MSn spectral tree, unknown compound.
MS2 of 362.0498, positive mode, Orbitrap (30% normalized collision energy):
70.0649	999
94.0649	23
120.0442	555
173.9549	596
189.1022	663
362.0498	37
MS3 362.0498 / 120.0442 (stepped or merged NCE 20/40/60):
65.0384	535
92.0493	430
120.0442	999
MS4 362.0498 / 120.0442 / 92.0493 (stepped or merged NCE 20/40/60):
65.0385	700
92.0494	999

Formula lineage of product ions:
C16H17BrN3O2+, minus C9H11BrN2O gives C7H6NO+, minus CO gives C6H6N+
{"adduct": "[M+H]+", "formula": "C16H16BrN3O2", "smiles": "O=C(Cc1cccnc1)N1CCC(Oc2ccncc2Br)C1"}
